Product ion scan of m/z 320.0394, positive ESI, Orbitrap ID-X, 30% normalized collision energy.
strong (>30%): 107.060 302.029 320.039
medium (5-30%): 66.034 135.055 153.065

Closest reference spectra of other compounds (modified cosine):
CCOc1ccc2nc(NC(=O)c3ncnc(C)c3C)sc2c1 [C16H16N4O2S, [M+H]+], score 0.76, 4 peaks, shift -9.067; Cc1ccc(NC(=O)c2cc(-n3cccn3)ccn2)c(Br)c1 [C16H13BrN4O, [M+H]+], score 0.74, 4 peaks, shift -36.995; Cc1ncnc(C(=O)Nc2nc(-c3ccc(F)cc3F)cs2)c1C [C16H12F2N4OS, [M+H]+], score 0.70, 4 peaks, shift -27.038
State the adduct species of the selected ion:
[M+H]+
Exact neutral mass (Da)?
319.0320
What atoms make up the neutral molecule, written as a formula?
C14H14BrN3O
Neutral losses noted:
H2O (water) to 302.029
Which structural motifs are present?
amide, benzene ring, pyrimidine, aryl bromide
Structure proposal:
Cc1cc(NC(=O)c2ncnc(C)c2C)ccc1Br
